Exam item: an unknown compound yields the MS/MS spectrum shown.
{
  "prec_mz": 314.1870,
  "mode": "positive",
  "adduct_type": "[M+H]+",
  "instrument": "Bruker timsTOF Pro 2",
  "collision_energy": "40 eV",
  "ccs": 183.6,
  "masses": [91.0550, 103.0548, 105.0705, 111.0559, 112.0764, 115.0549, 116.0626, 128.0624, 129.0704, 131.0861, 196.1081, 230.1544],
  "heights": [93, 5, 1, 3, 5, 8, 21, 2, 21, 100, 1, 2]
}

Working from [M+H]+: M = 314.1870 - 1.0073 = 313.1797 Da.
formula_candidates=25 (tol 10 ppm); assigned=C18H23N3O2; error=+2.2 ppm; rdbe=9
Fragment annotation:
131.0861 C10H11+, loss of C8H13N3O2
129.0704 C10H9+, loss of C8H15N3O2
116.0626 C9H8+, loss of C9H16N3O2
115.0549 C9H7+, loss of C9H17N3O2
112.0764 C6H10NO+, loss of C12H14N2O
103.0548 C8H7+, loss of C10H17N3O2
91.0550 C7H7+, loss of C11H17N3O2; benzyl/tropylium
The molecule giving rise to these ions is Cc1nnc(C2CN(CCC=Cc3ccccc3)CC(C)O2)o1 (C18H23N3O2).
